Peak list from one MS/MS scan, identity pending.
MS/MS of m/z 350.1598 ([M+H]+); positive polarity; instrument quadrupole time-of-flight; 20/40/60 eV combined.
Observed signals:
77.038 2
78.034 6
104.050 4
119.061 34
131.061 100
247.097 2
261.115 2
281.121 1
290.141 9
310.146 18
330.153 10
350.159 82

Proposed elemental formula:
C17H18F3N5
Structure, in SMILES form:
FC(F)(F)c1cn2c(n1)CCC(CNCc1cccc3nccn13)C2
